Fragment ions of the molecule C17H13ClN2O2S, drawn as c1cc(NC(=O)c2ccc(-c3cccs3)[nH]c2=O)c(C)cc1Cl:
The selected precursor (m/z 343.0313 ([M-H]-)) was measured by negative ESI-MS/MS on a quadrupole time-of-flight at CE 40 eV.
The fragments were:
140.0268(10%) C7H7ClN-, 142.0292(7%), 147.0154(2%) C8H5NS-, 148.0225(3%) C8H6NS-, 175.0084(4%), 176.0172(100%) C9H6NOS-, 325.0203(8%) C17H10ClN2OS-, 343.0299(18%) C17H12ClN2O2S-
CCS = 190.2
